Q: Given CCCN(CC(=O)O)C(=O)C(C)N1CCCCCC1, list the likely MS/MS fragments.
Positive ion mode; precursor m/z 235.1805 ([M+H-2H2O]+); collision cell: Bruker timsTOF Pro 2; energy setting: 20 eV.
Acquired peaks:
#mz  rel. int.  Ion
96.0811  36.5  C6H10N+
110.0966  12.6  C7H12N+
126.0917  5.4  C7H12NO+
138.0920  63.6  C8H12NO+
218.1558  2.8
235.1810  100.0  C14H23N2O+
